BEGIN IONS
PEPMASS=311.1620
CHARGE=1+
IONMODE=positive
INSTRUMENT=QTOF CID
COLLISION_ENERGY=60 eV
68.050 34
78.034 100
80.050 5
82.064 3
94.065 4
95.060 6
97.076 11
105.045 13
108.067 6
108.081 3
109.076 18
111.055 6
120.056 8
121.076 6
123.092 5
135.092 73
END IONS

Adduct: [M+H]+
Formula: C16H18N6O
Smiles: Cc1cc(C)n(C2CN(Cc3nc(-c4ccccn4)no3)C2)n1
